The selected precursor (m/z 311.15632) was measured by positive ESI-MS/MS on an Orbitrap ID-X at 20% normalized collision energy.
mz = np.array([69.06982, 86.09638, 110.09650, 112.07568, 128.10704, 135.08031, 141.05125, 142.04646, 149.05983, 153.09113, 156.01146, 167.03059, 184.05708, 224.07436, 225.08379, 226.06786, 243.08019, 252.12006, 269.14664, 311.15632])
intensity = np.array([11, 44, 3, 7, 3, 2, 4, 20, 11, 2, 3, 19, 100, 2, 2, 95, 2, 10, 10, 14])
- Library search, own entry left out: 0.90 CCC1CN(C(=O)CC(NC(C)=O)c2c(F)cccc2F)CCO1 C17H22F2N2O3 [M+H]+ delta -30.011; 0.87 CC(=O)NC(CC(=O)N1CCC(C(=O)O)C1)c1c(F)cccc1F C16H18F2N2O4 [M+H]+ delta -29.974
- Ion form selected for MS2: [M+H]+
- Determine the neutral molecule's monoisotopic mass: 310.1493
- Formula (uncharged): C16H20F2N2O2
- What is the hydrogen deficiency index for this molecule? 7
- Groups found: amide, benzene ring, aryl fluoride
- SMILES: CC(=O)NC(CC(=O)NC1CCCC1)c1c(F)cccc1F
